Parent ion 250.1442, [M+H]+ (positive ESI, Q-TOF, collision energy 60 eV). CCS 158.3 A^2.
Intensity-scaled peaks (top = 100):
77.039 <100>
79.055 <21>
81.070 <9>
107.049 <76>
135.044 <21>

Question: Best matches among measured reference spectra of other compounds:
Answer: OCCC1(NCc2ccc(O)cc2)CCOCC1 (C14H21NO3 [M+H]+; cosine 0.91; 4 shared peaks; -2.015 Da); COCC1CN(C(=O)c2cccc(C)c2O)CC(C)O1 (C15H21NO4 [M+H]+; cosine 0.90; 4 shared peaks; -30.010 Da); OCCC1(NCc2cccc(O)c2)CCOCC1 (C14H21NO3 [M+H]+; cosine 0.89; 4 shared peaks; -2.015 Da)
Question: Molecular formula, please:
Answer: C14H19NO3
Question: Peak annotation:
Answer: 135.044 C8H7O2+, 107.049 C7H7O+, 81.070 C6H9+, 79.055 C6H7+, 77.039 C6H5+
Question: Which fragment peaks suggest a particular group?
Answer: 77.039 = phenyl
Question: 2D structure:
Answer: c1(C(=O)NC2CCCC2CO)ccc(O)cc1C
